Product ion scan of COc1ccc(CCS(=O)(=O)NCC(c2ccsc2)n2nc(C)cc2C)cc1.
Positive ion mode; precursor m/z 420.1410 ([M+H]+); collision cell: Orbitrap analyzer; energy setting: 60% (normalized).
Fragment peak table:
79.0538(8) "C6H7+"
80.0491(3) "C5H6N+"
97.0756(48) "C5H9N2+"
103.0538(6) "C8H7+"
105.0695(37) "C8H9+"
120.0566(6)
121.0644(4) "C8H9O+"
124.0211(2) "C6H6NS+"
125.0289(17) "C6H7NS+"
135.0800(100) "C9H11O+"
